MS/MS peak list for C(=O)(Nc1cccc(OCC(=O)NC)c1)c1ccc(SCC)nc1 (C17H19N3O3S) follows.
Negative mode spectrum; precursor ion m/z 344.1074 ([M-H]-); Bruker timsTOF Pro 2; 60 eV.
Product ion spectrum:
91.0183:5 108.9991:4 110.0067:7 119.0252:3 134.0249:100 135.0021:11 147.0569:5 168.0437:2 188.0173:3 209.0358:3 211.0507:5 214.0200:11 214.0266:3 215.0280:4 242.0158:45 243.0230:30 256.0544:2
